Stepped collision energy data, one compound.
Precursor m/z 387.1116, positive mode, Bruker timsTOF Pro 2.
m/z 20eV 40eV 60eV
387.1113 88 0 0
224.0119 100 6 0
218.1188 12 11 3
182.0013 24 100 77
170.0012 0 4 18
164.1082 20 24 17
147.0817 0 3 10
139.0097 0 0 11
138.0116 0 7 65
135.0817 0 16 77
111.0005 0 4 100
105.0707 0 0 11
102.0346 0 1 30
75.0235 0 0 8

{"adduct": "[M+H]+", "fragments": "224.0119 C10H7ClNO3+, 218.1188 C13H16NO2+, 182.0013 C8H5ClNO2+, 170.0012 C7H5ClNO2+, 164.1082 C10H14NO+, 138.0116 C7H5ClN+, 135.0817 C9H11O+, 105.0707 C8H9+", "formula": "C20H19ClN2O4", "smiles": "Clc1ccc2c(c1)oc(=O)n2CCC(=O)N1CCc2ccc(OC)cc2C1", "name": "6-chloro-3-[3-(7-methoxy-1,2,3,4-tetrahydroisoquinolin-2-yl)-3-oxopropyl]-2,3-dihydro-1,3-benzoxazol-2-one"}
